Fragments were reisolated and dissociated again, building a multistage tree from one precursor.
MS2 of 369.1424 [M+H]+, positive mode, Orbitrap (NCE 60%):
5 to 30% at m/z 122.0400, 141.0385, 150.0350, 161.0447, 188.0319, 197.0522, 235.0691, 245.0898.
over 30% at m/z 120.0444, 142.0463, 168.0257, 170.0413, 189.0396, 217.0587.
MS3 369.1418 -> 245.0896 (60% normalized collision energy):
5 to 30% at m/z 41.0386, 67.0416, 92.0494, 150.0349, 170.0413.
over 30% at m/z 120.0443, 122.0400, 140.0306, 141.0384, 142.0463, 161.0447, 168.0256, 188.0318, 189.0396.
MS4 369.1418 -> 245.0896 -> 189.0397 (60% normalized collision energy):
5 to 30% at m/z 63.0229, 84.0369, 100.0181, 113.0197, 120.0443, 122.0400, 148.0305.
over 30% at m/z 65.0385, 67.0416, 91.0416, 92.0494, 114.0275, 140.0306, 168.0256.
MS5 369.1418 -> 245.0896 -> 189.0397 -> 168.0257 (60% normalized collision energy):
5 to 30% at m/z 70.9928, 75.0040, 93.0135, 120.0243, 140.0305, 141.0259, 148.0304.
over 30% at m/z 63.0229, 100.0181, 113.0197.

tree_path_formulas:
C18H20F3N2O3+ -(C7H8O2)-> C11H12F3N2O+ -(C3H6N)-> C8H6F3NO+ -(FH2)-> C8H4F2NO+
formula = C18H19F3N2O3
smiles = COc1ccc(OCCCn2nc(C3CC3)cc(C(F)(F)F)c2=O)cc1
name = 6-cyclopropyl-2-[3-(4-methoxyphenoxy)propyl]-4-(trifluoromethyl)-2,3-dihydropyridazin-3-one
